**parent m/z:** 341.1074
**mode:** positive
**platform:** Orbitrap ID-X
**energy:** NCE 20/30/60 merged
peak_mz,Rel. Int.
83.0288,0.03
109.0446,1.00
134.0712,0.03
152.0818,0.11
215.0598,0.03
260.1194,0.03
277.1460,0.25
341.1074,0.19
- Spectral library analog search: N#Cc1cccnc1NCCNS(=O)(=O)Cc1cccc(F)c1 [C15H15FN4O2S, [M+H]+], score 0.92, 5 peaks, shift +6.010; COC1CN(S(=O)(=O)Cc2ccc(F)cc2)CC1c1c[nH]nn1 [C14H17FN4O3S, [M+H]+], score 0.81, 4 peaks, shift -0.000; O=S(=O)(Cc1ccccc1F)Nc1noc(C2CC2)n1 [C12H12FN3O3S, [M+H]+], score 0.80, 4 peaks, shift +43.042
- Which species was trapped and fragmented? [M+H]+
- Best-fit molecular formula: C14H17FN4O3S
- Ion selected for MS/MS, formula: C14H18FN4O3S+
- Neutral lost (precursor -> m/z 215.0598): C7H7FO
- Which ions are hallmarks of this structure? 109.0446 = fluorobenzyl
- Please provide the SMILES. C(c1ccccc1F)S(=O)(=O)NCC1CCC(c2ncn[nH]2)O1
- Which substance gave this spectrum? 1-(2-fluorophenyl)-N-{[(2R,5S)-5-(1H-1,2,4-triazol-5-yl)oxolan-2-yl]methyl}methanesulfonamide
